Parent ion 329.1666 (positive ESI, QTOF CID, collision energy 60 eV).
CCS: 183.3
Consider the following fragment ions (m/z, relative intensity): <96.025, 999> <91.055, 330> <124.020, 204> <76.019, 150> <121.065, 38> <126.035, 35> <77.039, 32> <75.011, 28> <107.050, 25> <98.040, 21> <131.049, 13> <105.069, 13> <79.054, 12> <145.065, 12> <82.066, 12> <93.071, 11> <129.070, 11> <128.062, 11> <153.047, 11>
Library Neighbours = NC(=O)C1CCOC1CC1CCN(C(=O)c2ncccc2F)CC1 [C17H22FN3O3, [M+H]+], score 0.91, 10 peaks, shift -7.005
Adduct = [M+H]+
Candidate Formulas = C10H24N4O8 (-0.3 ppm), C19H21FN2O2 (+1.9 ppm), C11H28N4O3S2 (-2.9 ppm), C14H24N4O3S (+7.3 ppm), C9H25ClN8OS (+10.0 ppm); 43 CHNOPSFCl formulas within 10 ppm
Formula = C19H21FN2O2
Smiles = COc1ccccc1CC1CCN(C(=O)c2cncc(F)c2)CC1
